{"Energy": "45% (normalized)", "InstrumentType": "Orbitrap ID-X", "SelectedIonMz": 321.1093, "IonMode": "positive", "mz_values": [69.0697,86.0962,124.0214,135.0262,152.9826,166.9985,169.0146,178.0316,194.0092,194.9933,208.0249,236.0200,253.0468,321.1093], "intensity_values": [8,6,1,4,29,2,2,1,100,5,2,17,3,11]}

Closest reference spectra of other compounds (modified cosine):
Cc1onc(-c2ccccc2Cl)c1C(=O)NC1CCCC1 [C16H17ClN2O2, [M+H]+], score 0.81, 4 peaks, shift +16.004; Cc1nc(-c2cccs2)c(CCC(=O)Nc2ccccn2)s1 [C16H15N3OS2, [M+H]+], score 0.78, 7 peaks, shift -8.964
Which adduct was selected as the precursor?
[M+H]+
Formulas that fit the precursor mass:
C9H22Cl2N4O4 (+0.7 ppm), C10H19F3N2O4S (+0.8 ppm), C16H20N2OS2 (+1.0 ppm), C8H14ClFN10O (-1.4 ppm), C10H18Cl2N8 (-3.5 ppm); 36 CHNOPSFCl formulas within 5 ppm
Molecular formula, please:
C16H20N2OS2
Product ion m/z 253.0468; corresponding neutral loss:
C5H8
Unsaturation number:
8
Proposed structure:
Cc1nc(-c2cccs2)c(CCC(=O)NC2CCCC2)s1
